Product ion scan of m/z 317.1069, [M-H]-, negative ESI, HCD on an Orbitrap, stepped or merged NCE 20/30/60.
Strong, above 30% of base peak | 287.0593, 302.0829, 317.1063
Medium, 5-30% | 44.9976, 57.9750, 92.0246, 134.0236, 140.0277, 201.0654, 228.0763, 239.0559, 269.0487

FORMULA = C15H18N4O2S
FRAGMENTS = 302.0829 C14H14N4O2S-, 287.0593 C13H11N4O2S-, 269.0487 C13H9N4OS-, 140.0277 C5H6N3S-
NEUTRAL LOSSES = CH3 (a methyl radical) to 302.0829
SMILES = COc1ccc(NC(C)=O)cc1Nc1nc(SC)ncc1C
